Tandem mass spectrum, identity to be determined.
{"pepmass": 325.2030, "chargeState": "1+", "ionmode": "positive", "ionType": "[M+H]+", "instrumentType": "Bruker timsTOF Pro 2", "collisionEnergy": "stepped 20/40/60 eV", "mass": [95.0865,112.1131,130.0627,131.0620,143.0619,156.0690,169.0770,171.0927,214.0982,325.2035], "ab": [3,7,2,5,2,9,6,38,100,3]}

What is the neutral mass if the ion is [M+H]+? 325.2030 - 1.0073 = 324.1957 Da.
Candidates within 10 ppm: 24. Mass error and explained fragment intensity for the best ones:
C19H24N4O +2.2 ppm, 99%
C9H22F2N10O +3.4 ppm, 93%
C12H21FN10 +7.0 ppm, 95%
In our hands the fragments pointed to C19H24N4O: +2.2 ppm, RDBE 10.
Breaking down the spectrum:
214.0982 C12H12N3O+, loss of C7H13N
171.0927 C11H11N2+, loss of C8H14N2O
169.0770 C11H9N2+, loss of C8H16N2O
156.0690 C10H8N2+, loss of C9H17N2O
112.1131 C7H14N+, loss of C12H11N3O
Match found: C19H24N4O / C12(CCCN(C(=O)NCc3nc4ccccc4n3C3CC3)C1)CC2
